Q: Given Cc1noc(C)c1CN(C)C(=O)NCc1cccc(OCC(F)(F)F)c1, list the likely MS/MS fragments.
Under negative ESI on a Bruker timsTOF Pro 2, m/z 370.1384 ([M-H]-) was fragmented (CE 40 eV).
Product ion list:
mz,intensity,formula
135.024,999,
241.080,784,C11H11F2N2O2-
155.032,514,
164.051,401,
221.072,280,
184.060,136,
115.019,116,C8H3O-
164.057,65,
CCS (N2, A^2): 186.7
